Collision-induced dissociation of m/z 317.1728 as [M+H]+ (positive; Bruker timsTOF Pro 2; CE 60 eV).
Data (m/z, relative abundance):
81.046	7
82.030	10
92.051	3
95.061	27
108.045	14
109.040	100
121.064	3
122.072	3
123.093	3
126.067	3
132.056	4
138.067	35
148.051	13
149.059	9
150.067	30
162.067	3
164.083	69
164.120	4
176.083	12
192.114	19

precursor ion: C15H21N6O2+
formula: C15H20N6O2
groups: methoxy, aniline nitrogen, piperidine, pyrimidine
smiles: COc1ccnc(NC2CCCN(c3nccn(C)c3=O)C2)n1
